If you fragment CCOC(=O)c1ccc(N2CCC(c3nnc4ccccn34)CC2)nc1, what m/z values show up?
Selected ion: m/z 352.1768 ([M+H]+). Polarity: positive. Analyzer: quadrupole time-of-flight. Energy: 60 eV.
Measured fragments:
| m/z (Th) | abundance | ion |
| :-: | :-: | :-: |
| 93.045 | 100 | C5H5N2+ |
| 203.082 | 96 | C11H11N2O2+ |
| 151.051 | 70 | C7H7N2O2+ |
| 186.103 | 63 | C11H12N3+ |
| 160.087 | 63 | C9H10N3+ |
| 146.072 | 57 | C8H8N3+ |
| 120.056 | 57 | C6H6N3+ |
| 158.072 | 43 | C9H8N3+ |
